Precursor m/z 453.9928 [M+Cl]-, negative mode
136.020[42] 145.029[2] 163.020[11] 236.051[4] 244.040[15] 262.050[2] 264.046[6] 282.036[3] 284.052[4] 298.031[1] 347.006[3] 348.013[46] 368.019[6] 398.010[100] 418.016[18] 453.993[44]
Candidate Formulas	C14H14ClF4NO5S (+4.0 ppm), C17H10F5NO4S (-4.0 ppm), C10H19ClN5O5PS2 (-4.7 ppm); 127 CHNOPSFCl formulas within 5 ppm
Formula	C17H10F5NO4S
Fragments	418.016 C17H9F5NO4S-; 398.010 C17H8F4NO4S-; 368.019 C16H9F3NO4S-; 284.052 C16H8F2NO2-; 282.036 C16H6F2NO2-; 163.020 C9H4FO2-; 136.020 C7H3FNO-
Class	Ethers
Name	(Rac)-PT2399
Smiles	N#Cc1cc(F)cc(Oc2ccc(S(=O)(=O)C(F)F)c3c2CC(F)(F)C3O)c1
Instrument	Orbitrap ID-X, MSn scans merged into one pseudo-MS2
Collision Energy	merged NCE 15/20/40/60
